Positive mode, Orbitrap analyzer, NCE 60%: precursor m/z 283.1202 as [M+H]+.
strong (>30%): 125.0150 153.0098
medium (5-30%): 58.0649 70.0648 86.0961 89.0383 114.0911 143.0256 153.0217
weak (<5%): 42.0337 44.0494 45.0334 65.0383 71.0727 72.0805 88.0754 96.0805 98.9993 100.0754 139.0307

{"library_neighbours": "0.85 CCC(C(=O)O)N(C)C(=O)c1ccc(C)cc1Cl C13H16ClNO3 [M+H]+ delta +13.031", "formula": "C14H19ClN2O2", "fragments": "153.0098 C8H6ClO+, 125.0150 C7H6Cl+, 114.0911 C6H12NO+, 89.0383 C7H5+, 70.0648 C4H8N+", "diagnostic_ions": "125.0150 = chlorobenzyl", "smiles": "Cc1ccc(C(=O)NCC2CN(C)CCO2)cc1Cl"}
